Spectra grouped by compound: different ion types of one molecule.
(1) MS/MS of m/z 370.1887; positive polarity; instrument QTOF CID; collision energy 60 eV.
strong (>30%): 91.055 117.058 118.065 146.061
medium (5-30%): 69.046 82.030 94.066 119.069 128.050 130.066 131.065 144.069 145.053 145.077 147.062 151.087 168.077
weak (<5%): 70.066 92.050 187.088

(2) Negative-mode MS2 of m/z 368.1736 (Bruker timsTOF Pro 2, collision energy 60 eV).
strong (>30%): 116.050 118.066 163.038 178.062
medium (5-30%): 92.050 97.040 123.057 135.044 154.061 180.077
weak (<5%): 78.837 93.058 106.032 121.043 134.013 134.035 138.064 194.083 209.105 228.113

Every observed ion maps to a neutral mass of 369.1814 from 370.1887 as [M+H]+, 369.1809 from 368.1736 as [M-H]-.
Question: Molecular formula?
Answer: C19H23N5O3
Question: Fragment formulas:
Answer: from the [M+H]+ precursor, 146.061 C9H8NO+; 130.066 C9H8N+; 118.065 C8H8N+; 117.058 C8H7N+; 82.030 C4H4NO+
Question: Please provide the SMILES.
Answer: n1cccc(C(=O)NC2CCN(c3cc(=O)n(C)c(=O)n3C)C2)c1C1CC1
